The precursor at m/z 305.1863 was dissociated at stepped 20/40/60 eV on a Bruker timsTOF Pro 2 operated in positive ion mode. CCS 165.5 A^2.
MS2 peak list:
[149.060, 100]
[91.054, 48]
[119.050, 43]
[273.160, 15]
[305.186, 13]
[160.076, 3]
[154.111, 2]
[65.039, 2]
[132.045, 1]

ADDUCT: [M+H]+
FORMULA: C17H24N2O3
SMILES: COCc1ccccc1C(=O)N1CCN(C2CCOC2)CC1
NAME: 1-[2-(methoxymethyl)benzoyl]-4-(oxolan-3-yl)piperazine
